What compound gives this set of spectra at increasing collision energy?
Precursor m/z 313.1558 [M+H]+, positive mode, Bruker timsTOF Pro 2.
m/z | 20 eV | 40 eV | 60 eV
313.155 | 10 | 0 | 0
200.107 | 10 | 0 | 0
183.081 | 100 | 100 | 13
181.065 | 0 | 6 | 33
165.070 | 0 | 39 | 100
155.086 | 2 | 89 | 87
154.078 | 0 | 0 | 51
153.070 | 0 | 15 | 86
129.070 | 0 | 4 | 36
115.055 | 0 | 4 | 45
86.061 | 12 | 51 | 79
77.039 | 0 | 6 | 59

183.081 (C13H11O+) dominates at low energy and 165.070 (C13H9+) at high energy.
1. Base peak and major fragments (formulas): 183.081 C13H11O+, 181.065 C13H9O+, 165.070 C13H9+, 155.086 C12H11+, 154.078 C12H10+, 153.070 C12H9+, 86.061 C4H8NO+, 77.039 C6H5+
2. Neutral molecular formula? C18H20N2O3
3. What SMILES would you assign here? O=C(NCc1ccccc1Oc1ccccc1)C1COCCN1
